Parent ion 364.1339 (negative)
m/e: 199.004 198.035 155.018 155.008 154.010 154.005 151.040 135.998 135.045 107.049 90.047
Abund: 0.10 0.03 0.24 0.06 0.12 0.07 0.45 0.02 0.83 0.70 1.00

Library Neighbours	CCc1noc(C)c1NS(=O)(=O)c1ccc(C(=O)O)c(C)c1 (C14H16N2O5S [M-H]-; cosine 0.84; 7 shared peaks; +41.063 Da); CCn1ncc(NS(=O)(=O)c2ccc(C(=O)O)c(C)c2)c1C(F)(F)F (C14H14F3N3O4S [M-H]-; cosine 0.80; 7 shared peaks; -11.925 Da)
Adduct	[M-H]-
Neutral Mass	365.1409
Candidate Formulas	C17H20F5NO2 (-0.7 ppm), C17H23N3O4S (+0.7 ppm), C18H16FN7O (+3.1 ppm), C14H24ClF4NO3 (+8.5 ppm); 82 CHNOPSFCl formulas within 10 ppm
Formula	C17H23N3O4S
Fragments	155.018 C7H7O2S-; 135.045 C8H7O2-; 107.049 C7H7O-; 90.047 C7H6-
Smiles	c1(C(=O)O)ccc(S(=O)(=O)Nc2cnn(CC(C)C)c2CC)cc1C
Instrument	Bruker timsTOF Pro 2
Collision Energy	60 eV
Ccs	199.6
